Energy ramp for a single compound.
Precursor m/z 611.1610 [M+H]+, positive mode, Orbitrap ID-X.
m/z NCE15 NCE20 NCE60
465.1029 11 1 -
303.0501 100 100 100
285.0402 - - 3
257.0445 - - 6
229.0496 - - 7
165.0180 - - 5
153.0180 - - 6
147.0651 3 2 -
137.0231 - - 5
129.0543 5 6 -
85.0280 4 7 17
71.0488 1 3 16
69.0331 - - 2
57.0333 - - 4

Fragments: 465.1029 C21H21O12+, 303.0501 C15H11O7+, 85.0280 C4H5O2+, 71.0488 C4H7O+
Formula: C27H30O16
Class: Flavonoid glycosides
Smiles: CC1OC(OCC2OC(Oc3c(-c4ccc(O)c(O)c4)oc4cc(O)cc(O)c4c3=O)C(O)C(O)C2O)C(O)C(O)C1O
Reported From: Hypericum perforatum, Styphnolobium japonicum, among others
